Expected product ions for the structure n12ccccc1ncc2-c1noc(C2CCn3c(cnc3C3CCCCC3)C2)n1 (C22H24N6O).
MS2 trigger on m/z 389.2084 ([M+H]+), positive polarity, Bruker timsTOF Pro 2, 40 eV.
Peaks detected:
>30%: 159.068 [C8H7N4+]; 231.150. 5-30%: 203.155 [C13H19N2+]; 204.162 [C13H20N2+]. <5%: 118.053 [C7H6N2+]; 136.100 [C8H12N2+]; 149.108 [C9H13N2+]; 163.123 [C10H15N2+]; 175.123 [C11H15N2+]; 189.139 [C12H17N2+]; 389.210 [C22H25N6O+].
